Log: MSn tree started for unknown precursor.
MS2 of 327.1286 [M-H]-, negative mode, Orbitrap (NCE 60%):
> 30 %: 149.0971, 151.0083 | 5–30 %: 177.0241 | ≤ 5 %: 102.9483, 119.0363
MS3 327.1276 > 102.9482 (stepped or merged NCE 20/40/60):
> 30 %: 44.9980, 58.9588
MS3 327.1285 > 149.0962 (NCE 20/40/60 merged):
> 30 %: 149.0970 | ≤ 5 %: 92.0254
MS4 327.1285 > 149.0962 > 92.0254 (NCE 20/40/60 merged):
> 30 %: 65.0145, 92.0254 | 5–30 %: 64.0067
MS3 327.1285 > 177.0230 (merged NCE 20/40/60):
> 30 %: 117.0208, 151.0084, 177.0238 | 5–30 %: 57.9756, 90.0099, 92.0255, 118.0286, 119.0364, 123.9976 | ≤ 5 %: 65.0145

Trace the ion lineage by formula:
C17H19N4OS- -(C7H6N4S)-> C10H13O-
C17H19N4OS- -(C10H14O)-> C7H5N4S-
{"formula": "C17H20N4OS", "smiles": "C(CSc1ncnc2nc[nH]c12)Oc1cc(C)ccc1C(C)C"}
